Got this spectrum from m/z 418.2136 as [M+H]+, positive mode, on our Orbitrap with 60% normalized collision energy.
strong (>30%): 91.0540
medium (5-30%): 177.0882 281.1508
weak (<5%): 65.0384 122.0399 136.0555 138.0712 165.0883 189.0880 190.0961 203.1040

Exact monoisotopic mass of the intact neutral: 417.2077. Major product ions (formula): 281.1508 C15H17N6+, 189.0880 C8H9N6+, 177.0882 C7H9N6+, 138.0712 C8H9FN+, 91.0540 C7H7+. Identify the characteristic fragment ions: 91.0540 = benzyl/tropylium. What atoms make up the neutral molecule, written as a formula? C23H24FN7. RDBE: 15. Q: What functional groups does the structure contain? aniline nitrogen, benzene ring, piperazine, pyrazole, pyrimidine, aryl fluoride. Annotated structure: Cn1ncc2c(NCc3ccccc3)nc(N3CCN(c4ccc(F)cc4)CC3)nc21.
